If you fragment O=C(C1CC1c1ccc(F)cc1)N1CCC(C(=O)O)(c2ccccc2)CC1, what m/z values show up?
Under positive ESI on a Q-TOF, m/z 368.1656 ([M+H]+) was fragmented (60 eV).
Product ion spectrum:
91.0549 -- 4
99.0230 -- 3 "C8H3+"
109.0455 -- 26 "C7H6F+"
115.0546 -- 45 "C9H7+"
125.0389 -- 18 "C10H5+"
128.0624 -- 4 "C10H8+"
131.0857 -- 2 "C10H11+"
133.0459 -- 23 "C9H6F+"
135.0612 -- 40 "C9H8F+"
145.0452 -- 100 "C10H6F+"
162.0477 -- 2 "C10H7FO+"
163.0557 -- 9 "C10H8FO+"
